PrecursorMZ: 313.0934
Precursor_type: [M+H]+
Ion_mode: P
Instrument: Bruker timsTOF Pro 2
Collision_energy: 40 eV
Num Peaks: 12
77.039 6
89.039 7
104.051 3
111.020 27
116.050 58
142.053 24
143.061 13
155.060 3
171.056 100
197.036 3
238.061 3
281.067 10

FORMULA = C15H12N4O4
FRAGMENTS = 171.056 C10H7N2O+, 142.053 C9H6N2+, 111.020 C4H3N2O2+
RDBE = 12
SMILES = COC(=O)c1cc(C(=O)Nc2ccon2)n(-c2ccccc2)n1
